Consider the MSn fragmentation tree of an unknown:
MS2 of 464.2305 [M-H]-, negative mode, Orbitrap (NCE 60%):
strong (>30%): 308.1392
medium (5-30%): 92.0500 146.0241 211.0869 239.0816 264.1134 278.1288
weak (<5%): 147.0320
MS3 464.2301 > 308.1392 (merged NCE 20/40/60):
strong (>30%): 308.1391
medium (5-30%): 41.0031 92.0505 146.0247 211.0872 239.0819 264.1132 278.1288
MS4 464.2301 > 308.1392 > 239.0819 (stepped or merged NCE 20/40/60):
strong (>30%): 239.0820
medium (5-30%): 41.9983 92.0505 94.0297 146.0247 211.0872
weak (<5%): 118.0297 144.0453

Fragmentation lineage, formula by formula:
C25H30N5O4- -(C7H12N2O2)-> C18H18N3O2- -(C4H7N)-> C14H11N2O2-
Which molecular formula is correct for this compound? C25H31N5O4
Report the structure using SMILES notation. N(C(=O)NCCN1CCOCC1)c1ccc(C(=O)C=Cc2cccc(N3CCOCC3)n2)cc1
